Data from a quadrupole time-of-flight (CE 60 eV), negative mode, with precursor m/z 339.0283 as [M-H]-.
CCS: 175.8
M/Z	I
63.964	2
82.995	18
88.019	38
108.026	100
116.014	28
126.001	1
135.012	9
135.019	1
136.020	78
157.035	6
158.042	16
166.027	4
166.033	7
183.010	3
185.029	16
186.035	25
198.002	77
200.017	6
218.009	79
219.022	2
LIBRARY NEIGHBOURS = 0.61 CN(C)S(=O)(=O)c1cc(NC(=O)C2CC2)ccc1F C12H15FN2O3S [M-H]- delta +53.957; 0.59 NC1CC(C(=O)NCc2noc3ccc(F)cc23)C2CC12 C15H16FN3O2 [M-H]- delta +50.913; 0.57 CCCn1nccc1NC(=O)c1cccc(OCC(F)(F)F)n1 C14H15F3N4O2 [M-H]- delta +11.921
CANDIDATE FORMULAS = C14H13FN2O3S2 (+1.2 ppm), C8H19Cl2FN4OS2 (-1.6 ppm), C8H16Cl2F2N4O2S (+4.9 ppm), C11H14ClF5O2S (+9.6 ppm); 134 CHNOPSFCl formulas within 10 ppm
FORMULA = C14H13FN2O3S2
FRAGMENTS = 218.009 C11H5FNOS-, 198.002 C11H4NOS-, 136.020 C7H3FNO-, 108.026 C6H3FN-, 88.019 C6H2N-
SMILES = O=S(=O)(NC1CC1)c1cc(NC(=O)c2ccsc2)ccc1F
